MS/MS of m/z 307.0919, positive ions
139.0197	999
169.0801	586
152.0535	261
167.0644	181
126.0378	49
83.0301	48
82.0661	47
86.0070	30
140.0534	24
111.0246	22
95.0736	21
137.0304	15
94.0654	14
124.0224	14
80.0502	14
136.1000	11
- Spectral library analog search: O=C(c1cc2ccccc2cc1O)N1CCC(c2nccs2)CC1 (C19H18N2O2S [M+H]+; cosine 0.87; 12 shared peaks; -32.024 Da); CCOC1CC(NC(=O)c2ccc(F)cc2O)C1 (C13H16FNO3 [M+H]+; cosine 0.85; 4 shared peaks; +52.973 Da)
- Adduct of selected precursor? [M+H]+
- Enter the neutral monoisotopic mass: 306.0838
- Formulas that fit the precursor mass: C15H15FN2O2S (+2.6 ppm), C13H17F2O4P (+4.5 ppm), C12H19ClF4S (+4.6 ppm), C17H13F3O2 (-7.0 ppm); 61 CHNOPSFCl formulas within 10 ppm
- Write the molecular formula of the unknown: C15H15FN2O2S
- Identify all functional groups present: amide; phenol; benzene ring; piperidine; thiazole; aryl fluoride
- SMILES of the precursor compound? O=C(c1c(O)cccc1F)N1CCC(c2nccs2)CC1
- Instrument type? Bruker timsTOF Pro 2
- Collision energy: 40 eV
- CCS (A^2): 163.1
